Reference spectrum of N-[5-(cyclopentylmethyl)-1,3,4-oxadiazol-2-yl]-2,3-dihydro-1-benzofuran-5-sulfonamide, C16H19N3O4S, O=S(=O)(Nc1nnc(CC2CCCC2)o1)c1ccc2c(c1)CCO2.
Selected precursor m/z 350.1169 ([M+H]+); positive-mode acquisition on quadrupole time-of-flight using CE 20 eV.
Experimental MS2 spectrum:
* {119.0498, 7} <C8H7O+>
* {135.0449, 5}
* {183.0119, 100} <C8H7O3S+>
* {350.1179, 91} <C16H20N3O4S+>
CCS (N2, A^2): 186.5
